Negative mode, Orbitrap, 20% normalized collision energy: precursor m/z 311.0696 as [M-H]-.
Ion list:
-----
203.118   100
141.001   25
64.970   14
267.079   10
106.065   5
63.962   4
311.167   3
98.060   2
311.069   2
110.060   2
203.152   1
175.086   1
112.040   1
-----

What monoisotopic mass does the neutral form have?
312.0780
Parent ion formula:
C13H15N2O5S-
Interpreted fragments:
267.079 C12H15N2O3S-, 141.001 C6H5O2S-, 64.970 HO2S-, 63.962 O2S-
m/z 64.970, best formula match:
HO2S-
Which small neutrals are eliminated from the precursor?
CO2 (carbon dioxide) to 267.079
Elemental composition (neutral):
C13H16N2O5S
How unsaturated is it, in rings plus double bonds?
7
What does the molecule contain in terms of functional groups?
carboxylic acid; amide; sulfonamide; benzene ring; pyrrolidine
Canonical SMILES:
CNC(=O)C1CCCN1S(=O)(=O)c1ccccc1C(=O)O
